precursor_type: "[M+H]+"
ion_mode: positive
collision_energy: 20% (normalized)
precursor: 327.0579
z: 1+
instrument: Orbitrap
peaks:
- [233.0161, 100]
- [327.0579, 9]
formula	C12H14N4O3S2
fragments	233.0161 C6H9N4O2S2+
rdbe	8
